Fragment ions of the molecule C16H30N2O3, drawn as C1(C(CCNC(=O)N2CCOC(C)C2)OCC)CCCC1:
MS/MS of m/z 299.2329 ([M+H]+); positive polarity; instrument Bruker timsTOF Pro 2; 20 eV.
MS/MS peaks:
m/z,relative abundance,Annotation
253.191,100,C14H25N2O2+
102.092,36,C5H12NO+
128.071,33,C6H10NO2+
157.098,15,C7H13N2O2+
299.233,5,C16H31N2O3+
152.107,4,C9H14NO+
145.097,2,C6H13N2O2+
